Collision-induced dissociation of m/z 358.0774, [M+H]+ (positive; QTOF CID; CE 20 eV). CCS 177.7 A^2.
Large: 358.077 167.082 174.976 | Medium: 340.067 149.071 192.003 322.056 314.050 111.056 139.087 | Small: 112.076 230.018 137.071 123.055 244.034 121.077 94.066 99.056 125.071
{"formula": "C15H14ClF2N3O3", "smiles": "Cn1cc(OC2COCC2NC(=O)c2ccc(F)c(Cl)c2F)cn1"}
